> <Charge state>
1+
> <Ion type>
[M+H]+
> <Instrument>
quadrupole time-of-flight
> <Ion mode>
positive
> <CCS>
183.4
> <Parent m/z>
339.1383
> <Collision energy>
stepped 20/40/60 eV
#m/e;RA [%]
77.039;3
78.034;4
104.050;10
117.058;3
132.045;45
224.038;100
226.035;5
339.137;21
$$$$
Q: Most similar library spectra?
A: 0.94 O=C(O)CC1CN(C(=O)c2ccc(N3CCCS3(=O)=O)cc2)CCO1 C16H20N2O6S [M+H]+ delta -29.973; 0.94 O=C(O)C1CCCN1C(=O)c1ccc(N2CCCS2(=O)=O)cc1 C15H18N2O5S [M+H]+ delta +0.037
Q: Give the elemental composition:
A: C16H22N2O4S
Q: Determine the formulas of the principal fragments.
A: 224.038 C10H10NO3S+; 132.045 C8H6NO+; 117.058 C8H7N+; 104.050 C7H6N+; 78.034 C5H4N+; 77.039 C6H5+
Q: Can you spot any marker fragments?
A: 77.039 = phenyl
Q: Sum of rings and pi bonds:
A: 7
Q: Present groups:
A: amide; aniline nitrogen; sulfonamide; benzene ring; morpholine
Q: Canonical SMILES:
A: CC1CN(C(=O)c2ccc(N3CCCS3(=O)=O)cc2)CC(C)O1
